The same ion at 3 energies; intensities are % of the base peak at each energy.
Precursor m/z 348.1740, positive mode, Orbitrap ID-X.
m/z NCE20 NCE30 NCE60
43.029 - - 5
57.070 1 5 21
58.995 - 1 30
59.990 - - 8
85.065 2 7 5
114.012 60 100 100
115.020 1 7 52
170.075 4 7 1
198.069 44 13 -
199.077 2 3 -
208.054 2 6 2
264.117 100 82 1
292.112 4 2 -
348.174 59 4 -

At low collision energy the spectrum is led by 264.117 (C13H18N3OS+); at high energy, 114.012 (C3H4N3S+) takes over.
Precursor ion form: [M+H]+. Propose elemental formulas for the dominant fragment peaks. 264.117 C13H18N3OS+, 198.069 C8H12N3OS+, 115.020 C3H5N3S+, 114.012 C3H4N3S+, 57.070 C4H9+. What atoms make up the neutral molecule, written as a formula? C18H25N3O2S. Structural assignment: CCCCC(=O)Nc1nnc(COc2ccc(C(C)(C)C)cc2)s1. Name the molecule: N-{5-[(4-tert-butylphenoxy)methyl]-1,3,4-thiadiazol-2-yl}pentanamide.
